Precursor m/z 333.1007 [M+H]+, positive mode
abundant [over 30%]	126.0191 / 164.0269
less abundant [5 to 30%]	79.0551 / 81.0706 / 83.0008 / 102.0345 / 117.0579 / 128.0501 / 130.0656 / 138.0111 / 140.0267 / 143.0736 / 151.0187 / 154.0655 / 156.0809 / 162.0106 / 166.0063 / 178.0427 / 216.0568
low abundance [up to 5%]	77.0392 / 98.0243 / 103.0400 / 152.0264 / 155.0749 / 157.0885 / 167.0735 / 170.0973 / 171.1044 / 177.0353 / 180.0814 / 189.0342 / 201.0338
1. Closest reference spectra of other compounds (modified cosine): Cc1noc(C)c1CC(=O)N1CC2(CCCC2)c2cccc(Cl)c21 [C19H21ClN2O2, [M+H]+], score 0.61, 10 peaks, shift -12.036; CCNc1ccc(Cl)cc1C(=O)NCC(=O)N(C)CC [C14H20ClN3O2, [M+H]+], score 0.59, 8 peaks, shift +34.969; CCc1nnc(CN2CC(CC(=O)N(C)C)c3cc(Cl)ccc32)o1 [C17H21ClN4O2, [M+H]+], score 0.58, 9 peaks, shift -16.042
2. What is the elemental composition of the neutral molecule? C17H17ClN2O3
3. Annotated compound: 7'-chloro-1'-(3-methoxy-1,2-oxazole-5-carbonyl)-1',2'-dihydrospiro[cyclopentane-1,3'-indole]
4. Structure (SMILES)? COc1cc(C(=O)N2CC3(CCCC3)c3cccc(Cl)c32)on1
5. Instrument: Bruker timsTOF Pro 2
6. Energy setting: 60 eV
7. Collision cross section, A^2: 172.2
